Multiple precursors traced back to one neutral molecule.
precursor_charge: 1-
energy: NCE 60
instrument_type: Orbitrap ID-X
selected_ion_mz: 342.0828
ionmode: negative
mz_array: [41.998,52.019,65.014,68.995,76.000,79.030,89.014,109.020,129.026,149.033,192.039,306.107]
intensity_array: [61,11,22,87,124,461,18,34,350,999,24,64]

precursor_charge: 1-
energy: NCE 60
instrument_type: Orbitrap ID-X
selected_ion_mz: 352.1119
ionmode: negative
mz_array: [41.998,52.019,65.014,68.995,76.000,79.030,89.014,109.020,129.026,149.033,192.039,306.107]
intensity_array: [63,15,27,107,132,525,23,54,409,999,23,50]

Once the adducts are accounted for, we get 307.1134 from 342.0828 as [M+Cl]-, 307.1137 from 352.1119 as [M+HCOO]-.
1. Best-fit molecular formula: C12H16F3N3O3
2. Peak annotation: from the [M+HCOO]- precursor, 149.033 C5H4F3N2-, 129.026 C5H3F2N2-, 79.030 C4H3N2-, 68.995 CF3-, 41.998 CNO-
3. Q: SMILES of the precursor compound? Cc1c(C(=O)NC2(CCO)CCOC2)n[nH]c1C(F)(F)F
